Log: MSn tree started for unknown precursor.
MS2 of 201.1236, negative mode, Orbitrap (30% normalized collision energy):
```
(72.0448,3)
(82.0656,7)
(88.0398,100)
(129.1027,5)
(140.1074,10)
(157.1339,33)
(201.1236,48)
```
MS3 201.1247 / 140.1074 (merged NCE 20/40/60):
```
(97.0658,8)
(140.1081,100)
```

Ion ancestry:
C9H17N2O3-, minus CH3NO2 gives C8H14NO-
1. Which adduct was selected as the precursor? [M-H]-
2. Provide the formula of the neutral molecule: C9H18N2O3
3. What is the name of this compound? L-Leucyl-L-alanine
4. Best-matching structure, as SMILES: CC(C)CC(N)C(=O)NC(C)C(=O)O
